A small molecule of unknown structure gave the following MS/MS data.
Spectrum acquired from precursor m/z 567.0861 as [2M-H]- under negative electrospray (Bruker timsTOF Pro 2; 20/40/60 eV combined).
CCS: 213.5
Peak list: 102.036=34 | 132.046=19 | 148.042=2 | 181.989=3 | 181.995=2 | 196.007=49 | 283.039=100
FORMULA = C11H12N2O5S
SMILES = COc1cc(C#N)ccc1S(=O)(=O)N(C)CC(=O)O
